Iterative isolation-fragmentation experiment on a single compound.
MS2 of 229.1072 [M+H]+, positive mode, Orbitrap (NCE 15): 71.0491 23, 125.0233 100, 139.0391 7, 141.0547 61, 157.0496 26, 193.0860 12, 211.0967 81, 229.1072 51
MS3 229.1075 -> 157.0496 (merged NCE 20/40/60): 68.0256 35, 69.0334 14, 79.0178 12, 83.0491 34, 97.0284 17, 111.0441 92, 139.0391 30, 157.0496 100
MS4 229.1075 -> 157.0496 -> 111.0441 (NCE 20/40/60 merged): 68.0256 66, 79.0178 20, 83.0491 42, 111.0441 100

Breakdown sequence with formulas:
C11H17O5+ -(C4H8O)-> C7H9O4+ -(CH2O2)-> C6H7O2+
- What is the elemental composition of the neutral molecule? C11H16O5
- What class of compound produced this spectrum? Pyranones and derivatives
- Putative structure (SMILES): c1(OC)cc(C(O)C(O)CCC)oc(=O)c1
- Exam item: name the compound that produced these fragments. (1'S,2'R)-LL-P880gamma
